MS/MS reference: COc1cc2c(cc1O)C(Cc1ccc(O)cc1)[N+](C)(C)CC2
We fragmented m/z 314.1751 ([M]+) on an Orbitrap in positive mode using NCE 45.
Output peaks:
m_z=58.065, h=100, ann=C3H8N+ | m_z=107.049, h=30, ann=C7H7O+ | m_z=121.064, h=4, ann=C8H9O+ | m_z=137.059, h=3, ann=C8H9O2+ | m_z=143.049, h=3, ann=C10H7O+ | m_z=145.064, h=3, ann=C10H9O+ | m_z=175.075, h=6, ann=C11H11O2+ | m_z=192.102, h=2, ann=C11H14NO2+ | m_z=209.096, h=3, ann=C15H13O+ | m_z=237.091, h=4, ann=C16H13O2+ | m_z=269.117, h=3, ann=C17H17O3+ | m_z=314.175, h=3, ann=C19H24NO3+
